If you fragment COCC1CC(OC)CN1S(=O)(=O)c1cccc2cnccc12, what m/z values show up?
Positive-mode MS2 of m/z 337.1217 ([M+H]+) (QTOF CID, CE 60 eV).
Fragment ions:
102.0473 : 11 | 103.0543 : 6 | 117.0584 : 8 | 118.0660 : 10 | 128.0506 : 10 = C9H6N+ | 129.0582 : 100 = C9H7N+ | 146.0610 : 23
Ion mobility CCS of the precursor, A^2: 175.4
